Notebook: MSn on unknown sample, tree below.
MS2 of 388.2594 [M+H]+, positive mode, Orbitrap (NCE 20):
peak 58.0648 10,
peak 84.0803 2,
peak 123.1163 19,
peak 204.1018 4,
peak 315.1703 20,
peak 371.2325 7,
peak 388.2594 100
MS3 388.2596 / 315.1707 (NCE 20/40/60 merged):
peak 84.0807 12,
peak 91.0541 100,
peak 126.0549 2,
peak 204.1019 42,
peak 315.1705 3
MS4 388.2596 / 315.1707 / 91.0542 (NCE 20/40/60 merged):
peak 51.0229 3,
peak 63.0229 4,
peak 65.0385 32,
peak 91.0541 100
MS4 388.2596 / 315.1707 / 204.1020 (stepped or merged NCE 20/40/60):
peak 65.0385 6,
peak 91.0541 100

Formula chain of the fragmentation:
C22H34N3O3+, minus C4H11N gives C18H23N2O3+, minus C11H16N2O3 gives C7H7+
C22H34N3O3+, minus C4H11N gives C18H23N2O3+, minus C6H9NO gives C12H14NO2+
FORMULA: C22H33N3O3
SMILES: CC1OCC(=O)N(Cc2ccccc2)C1C(=O)NC1CC(C)(C)NC(C)(C)C1
